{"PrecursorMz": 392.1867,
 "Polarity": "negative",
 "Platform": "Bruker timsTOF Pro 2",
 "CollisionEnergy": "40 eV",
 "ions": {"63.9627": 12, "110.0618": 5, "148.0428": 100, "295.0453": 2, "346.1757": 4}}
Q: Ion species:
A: [M+HCOO]-
Q: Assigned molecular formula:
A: C15H29N3O4S
Q: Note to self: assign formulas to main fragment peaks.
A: 148.0428 C5H10NO2S-; 110.0618 C6H8NO-; 63.9627 O2S-
Q: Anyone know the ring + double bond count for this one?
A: 3
Q: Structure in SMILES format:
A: CCC(C)(CNC(=O)NCC1CCS(=O)(=O)C1)N1CCOCC1
Q: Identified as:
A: 3-[(1,1-dioxo-1lambda6-thiolan-3-yl)methyl]-1-[2-methyl-2-(morpholin-4-yl)butyl]urea
